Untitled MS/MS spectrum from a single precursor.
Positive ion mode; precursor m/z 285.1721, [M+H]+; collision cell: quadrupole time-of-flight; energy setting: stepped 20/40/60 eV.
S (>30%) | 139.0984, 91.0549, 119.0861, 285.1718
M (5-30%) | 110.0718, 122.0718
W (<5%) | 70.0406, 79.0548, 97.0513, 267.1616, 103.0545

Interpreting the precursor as [M+H]+ gives M = 285.1721 - 1.0073, i.e. 284.1648 Da.
Of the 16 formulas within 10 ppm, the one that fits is C16H20N4O (+3.9 ppm, RDBE 9).
Candidate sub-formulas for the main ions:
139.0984 C6H11N4+, loss of C10H10O
122.0718 C6H8N3+, loss of C10H13NO
119.0861 C9H11+, loss of C7H10N4O
110.0718 C5H8N3+, loss of C11H13NO
Portions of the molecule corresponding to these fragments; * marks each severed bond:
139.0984 *NCc1nncn1C1CC1
122.0718 *Cc1nncn1C1CC1
119.0861 *C(C)(C)c1ccccc1
110.0718 *c1nncn1C1CC1
Correct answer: CC(C)(C(=O)NCc1nncn1C1CC1)c1ccccc1 with formula C16H20N4O
